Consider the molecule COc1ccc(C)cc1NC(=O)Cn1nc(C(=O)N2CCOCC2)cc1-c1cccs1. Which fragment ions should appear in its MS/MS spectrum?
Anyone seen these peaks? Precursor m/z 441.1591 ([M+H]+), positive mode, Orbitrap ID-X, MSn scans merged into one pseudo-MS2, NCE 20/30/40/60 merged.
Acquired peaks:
- INTENSE: 100.0755 191.0272 304.0751 322.0855 441.1588
- MODERATE: 56.0494 70.0650 86.0599 98.0599 122.0058 128.0704 134.0058 136.0215 163.0324 423.1483
- FAINT: 58.0650 72.0807 90.0337 104.0524 207.0224
